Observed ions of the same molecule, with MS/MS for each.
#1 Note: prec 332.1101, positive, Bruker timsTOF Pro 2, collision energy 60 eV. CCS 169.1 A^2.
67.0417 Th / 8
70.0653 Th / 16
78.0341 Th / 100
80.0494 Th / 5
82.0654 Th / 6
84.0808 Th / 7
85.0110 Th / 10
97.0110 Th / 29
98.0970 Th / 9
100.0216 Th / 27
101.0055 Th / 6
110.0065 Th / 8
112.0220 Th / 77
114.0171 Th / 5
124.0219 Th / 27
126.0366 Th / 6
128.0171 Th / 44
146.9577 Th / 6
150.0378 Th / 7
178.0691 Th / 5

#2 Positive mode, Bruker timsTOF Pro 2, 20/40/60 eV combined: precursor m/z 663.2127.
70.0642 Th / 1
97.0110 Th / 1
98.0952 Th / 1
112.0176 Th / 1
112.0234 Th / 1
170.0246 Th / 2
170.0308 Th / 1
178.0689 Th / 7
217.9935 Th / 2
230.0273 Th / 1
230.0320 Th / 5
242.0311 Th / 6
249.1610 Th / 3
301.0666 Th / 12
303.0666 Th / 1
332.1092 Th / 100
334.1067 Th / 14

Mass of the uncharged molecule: 331.1028 from 332.1101 as [M+H]+, 331.1027 from 663.2127 as [2M+H]+.
- what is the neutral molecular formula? C13H21N3O3S2
- Assign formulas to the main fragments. from the [M+H]+ precursor, 128.0171 C5H6NOS+; 124.0219 C6H6NS+; 112.0220 C5H6NS+; 97.0110 C5H5S+; 78.0341 C5H4N+
- Canonical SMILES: CNCC1CCCN1S(=O)(=O)c1ccc(CNC(C)=O)s1
- What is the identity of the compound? N-{[5-({2-[(methylamino)methyl]pyrrolidin-1-yl}sulfonyl)thiophen-2-yl]methyl}acetamide
